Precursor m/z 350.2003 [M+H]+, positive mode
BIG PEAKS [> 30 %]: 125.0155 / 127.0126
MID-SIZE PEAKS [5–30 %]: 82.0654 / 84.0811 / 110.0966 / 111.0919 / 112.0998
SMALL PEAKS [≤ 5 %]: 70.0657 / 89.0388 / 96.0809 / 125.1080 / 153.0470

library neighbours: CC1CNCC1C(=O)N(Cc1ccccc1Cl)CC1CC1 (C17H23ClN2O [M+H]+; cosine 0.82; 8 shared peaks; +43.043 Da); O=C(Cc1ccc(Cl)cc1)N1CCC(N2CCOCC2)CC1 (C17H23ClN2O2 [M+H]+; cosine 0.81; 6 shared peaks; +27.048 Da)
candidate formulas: C19H28ClN3O (+2.7 ppm), C18H28N3O2P (+3.2 ppm), C14H28FN5O2S (-5.0 ppm), C22H24FN3 (-6.9 ppm), C20H23N5O (+7.9 ppm); 29 CHNOPSFCl formulas within 10 ppm
formula: C19H28ClN3O
fragments: 125.0155 C7H6Cl+, 112.0998 C6H12N2+, 111.0919 C6H11N2+, 110.0966 C7H12N+, 89.0388 C7H5+, 84.0811 C5H10N+, 82.0654 C5H8N+, 70.0657 C4H8N+
smiles: CCC(NC(=O)CN1CCC(N2CCCC2)C1)c1ccc(Cl)cc1
instrument: Bruker timsTOF Pro 2
collision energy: 60 eV
ccs: 182.4
